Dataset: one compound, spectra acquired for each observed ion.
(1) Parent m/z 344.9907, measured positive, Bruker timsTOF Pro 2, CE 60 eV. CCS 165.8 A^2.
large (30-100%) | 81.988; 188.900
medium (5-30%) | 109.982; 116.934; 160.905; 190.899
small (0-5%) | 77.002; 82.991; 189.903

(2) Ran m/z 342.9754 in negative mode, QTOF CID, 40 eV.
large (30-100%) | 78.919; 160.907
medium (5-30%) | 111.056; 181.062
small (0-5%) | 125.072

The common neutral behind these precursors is 343.9834 from 344.9907 as [M+H]+, 343.9827 from 342.9754 as [M-H]-.
Q: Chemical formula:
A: C12H13BrN2O3S
Q: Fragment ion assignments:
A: from the [M+H]+ precursor, 188.900 C5H2BrOS+, 160.905 C4H2BrS+, 109.982 C5H2OS+, 81.988 C4H2S+
Q: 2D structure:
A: CC(C)N1C(=O)CC(NC(=O)c2sccc2Br)C1=O
